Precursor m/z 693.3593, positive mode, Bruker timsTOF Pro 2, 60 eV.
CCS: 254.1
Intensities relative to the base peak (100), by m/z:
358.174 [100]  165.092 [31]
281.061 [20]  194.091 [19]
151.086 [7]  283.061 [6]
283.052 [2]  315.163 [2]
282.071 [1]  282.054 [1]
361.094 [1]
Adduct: [2M+Na]+
Formula: C17H25N3O4
Fragments: 358.174 C17H25N3NaO4+, 194.091 C7H13N3NaO2+, 165.092 C10H13O2+, 151.086 C8H11N2O+
Smiles: COc1ccc(C(C)NC(=O)N2CCN(CC)C(=O)C2)c(OC)c1
